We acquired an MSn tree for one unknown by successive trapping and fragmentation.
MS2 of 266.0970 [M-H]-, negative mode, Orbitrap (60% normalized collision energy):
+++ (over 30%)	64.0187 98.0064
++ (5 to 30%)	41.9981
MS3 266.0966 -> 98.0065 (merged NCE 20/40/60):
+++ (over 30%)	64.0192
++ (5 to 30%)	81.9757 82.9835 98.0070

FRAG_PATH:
C12H16N3O2S- -(C8H12N2O2)-> C4H4NS-
Formula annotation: C12H17N3O2S. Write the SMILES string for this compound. Cc1cnc(C(C)NC(=O)C2CCCC(=O)N2)s1.
